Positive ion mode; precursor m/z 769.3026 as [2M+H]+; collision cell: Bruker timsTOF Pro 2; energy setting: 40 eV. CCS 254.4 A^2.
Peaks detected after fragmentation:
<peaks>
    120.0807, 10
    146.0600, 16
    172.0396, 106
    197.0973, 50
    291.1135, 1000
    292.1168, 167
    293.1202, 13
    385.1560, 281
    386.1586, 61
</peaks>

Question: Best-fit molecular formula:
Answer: C24H20N2O3
Question: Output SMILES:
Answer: O=C(NCc1ccc(COc2ccccc2)cc1)c1c[nH]c(=O)c2ccccc12
Question: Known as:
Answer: 1-oxo-N-{[4-(phenoxymethyl)phenyl]methyl}-1,2-dihydroisoquinoline-4-carboxamide
